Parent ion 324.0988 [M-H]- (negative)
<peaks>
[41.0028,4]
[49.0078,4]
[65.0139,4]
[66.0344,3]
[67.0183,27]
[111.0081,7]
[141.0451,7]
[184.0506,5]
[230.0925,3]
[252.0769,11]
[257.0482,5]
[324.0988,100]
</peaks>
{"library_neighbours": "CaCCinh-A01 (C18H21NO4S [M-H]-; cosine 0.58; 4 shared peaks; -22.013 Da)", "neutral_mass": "325.1063", "formula": "C17H15N3O4", "name": "ethyl 5-(2-furoylamino)-1-phenyl-1H-pyrazole-4-carboxylate", "smiles": "CCOC(=O)c1cnn(-c2ccccc2)c1NC(=O)c1ccco1", "instrument": "Orbitrap ID-X", "collision_energy": "stepped or merged NCE 20/45/60"}
